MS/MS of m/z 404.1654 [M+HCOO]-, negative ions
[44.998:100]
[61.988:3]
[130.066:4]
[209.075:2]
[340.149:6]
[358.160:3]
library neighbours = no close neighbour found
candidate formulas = C13H24F3N3O5 (+1.1 ppm), C19H25N3O2S (+1.3 ppm), C9H23F2N9O2S (+2.4 ppm), C24H22FNO (-3.7 ppm), C16H23F2N3O4 (+4.3 ppm); 31 CHNOPSFCl formulas within 5 ppm
formula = C19H25N3O2S
fragments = 340.149 C19H22N3OS-, 130.066 C9H8N-
groups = alcohol, urea, benzene ring, thiazole
smiles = CC(C)(C)c1nc(CCNC(=O)NC2c3ccccc3CC2O)cs1
instrument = Orbitrap ID-X
collision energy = 20% (normalized)
